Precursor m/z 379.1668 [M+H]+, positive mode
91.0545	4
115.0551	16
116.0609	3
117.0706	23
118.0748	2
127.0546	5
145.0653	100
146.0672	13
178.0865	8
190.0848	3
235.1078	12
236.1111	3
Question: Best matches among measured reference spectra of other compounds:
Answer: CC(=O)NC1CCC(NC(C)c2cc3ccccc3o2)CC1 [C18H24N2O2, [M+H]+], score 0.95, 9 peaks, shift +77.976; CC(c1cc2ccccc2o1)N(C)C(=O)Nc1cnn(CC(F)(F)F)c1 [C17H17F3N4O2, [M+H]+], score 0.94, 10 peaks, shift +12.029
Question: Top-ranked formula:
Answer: C22H22N2O4
Question: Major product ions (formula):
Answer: 145.0653 C10H9O+; 117.0706 C9H9+; 115.0551 C9H7+
Question: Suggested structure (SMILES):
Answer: CC(NC(=O)COc1cccc(N2CCCC2=O)c1)c1cc2ccccc2o1
Question: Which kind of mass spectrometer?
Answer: Bruker timsTOF Pro 2
Question: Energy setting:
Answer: stepped 20/40/60 eV
Question: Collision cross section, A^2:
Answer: 177.8
